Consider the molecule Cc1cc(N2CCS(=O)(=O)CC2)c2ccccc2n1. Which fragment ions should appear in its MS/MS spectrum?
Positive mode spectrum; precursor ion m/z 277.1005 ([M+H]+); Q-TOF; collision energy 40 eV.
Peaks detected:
143.074 29 C10H9N+
144.082 43 C10H10N+
157.090 25
158.085 17 C10H10N2+
158.098 100
159.096 12
169.077 8 C11H9N2+
170.086 24
171.093 75 C11H11N2+
183.093 50 C12H11N2+
184.100 11 C12H12N2+
185.109 74 C12H13N2+
197.109 5 C13H13N2+
211.124 8 C14H15N2+
213.140 55 C14H17N2+
277.102 98 C14H17N2O2S+
